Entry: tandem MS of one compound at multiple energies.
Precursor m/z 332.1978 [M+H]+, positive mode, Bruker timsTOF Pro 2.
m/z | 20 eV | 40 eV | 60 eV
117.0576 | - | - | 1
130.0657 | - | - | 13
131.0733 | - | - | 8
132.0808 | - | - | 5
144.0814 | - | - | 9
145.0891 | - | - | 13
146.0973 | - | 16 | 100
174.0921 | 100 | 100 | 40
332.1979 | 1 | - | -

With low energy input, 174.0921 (C11H12NO+) is the prominent product ion; with high energy input, 146.0973 (C10H12N+) is.
formula: C18H25N3O3
smiles: CC(=O)NCC1CN(Cc2ccc3c(c2)CCC(=O)N3C)CCO1
